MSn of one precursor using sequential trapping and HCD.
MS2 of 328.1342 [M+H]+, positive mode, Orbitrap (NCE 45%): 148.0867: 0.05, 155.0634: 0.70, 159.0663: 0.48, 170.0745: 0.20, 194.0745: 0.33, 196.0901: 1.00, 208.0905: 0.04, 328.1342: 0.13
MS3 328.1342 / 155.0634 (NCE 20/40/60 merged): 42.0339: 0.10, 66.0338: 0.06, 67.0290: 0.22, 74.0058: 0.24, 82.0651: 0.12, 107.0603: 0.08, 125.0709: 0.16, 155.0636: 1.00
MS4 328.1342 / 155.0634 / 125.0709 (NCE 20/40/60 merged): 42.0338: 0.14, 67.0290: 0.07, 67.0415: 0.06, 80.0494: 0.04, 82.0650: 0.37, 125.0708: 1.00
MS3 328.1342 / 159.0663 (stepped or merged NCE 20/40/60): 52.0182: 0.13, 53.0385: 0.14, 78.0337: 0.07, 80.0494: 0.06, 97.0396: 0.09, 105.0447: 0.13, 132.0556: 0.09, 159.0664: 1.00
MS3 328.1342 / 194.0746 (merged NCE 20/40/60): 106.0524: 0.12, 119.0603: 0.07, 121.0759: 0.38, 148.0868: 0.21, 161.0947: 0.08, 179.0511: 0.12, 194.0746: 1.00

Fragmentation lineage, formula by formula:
C15H18N7S+, minus C7H11N3S gives C8H7N4+
C15H18N7S+, minus C6H6N4 gives C9H12N3S+
Chemical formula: C15H17N7S
Top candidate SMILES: CSc1nc(C)cc(N(C)C2CN(c3nccnc3C#N)C2)n1
